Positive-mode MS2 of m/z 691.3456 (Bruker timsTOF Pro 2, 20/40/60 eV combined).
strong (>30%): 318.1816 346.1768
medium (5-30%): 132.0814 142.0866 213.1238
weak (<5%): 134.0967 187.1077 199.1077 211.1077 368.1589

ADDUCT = [2M+H]+
FORMULA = C18H23N3O4
PRECURSOR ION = C36H47N6O8+
FRAGMENTS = 346.1768 C18H24N3O4+, 318.1816 C17H24N3O3+, 213.1238 C10H17N2O3+, 199.1077 C9H15N2O3+, 187.1077 C8H15N2O3+, 142.0866 C7H12NO2+, 134.0967 C9H12N+, 132.0814 C9H10N+
SMILES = O=C(O)CN1CCCCC(N2CCN(c3ccccc3)C(=O)C2)C1=O
